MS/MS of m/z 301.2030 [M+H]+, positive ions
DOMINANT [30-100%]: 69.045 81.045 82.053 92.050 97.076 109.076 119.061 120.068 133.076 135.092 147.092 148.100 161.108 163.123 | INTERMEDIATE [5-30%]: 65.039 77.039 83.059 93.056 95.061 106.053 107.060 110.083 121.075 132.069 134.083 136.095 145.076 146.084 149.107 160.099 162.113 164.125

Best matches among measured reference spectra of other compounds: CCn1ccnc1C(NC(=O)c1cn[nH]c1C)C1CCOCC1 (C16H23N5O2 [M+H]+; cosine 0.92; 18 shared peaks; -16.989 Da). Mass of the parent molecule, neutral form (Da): 300.1950. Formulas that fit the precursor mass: C17H24N4O (+2.4 ppm), C15H29N2O2P (-3.1 ppm), C16H29ClN2O (-3.7 ppm), C10H21FN10 (+7.5 ppm); 11 CHNOPSFCl formulas within 10 ppm. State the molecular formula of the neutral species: C17H24N4O. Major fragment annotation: 163.123 C10H15N2+; 161.108 C10H13N2+; 135.092 C8H11N2+. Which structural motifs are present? secondary amine; pyridine; imidazole. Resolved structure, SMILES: CCn1ccnc1C(NCc1cccnc1)C1CCOCC1. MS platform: Bruker timsTOF Pro 2. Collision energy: 60 eV. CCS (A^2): 169.0.
